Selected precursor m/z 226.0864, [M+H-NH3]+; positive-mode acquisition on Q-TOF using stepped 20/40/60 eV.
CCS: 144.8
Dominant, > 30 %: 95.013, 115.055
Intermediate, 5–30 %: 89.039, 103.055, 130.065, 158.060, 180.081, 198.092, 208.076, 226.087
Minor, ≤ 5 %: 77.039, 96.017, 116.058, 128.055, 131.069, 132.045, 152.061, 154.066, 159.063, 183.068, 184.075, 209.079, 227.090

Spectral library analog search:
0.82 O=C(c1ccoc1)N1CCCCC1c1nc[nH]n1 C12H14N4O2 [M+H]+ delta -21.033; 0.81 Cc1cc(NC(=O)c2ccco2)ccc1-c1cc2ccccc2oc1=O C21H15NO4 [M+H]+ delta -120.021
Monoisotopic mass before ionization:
242.1055
Formula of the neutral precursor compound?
C14H14N2O2
Q: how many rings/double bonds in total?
9
Structure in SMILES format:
NC1CCN(C(=O)c2ccco2)c2ccccc21
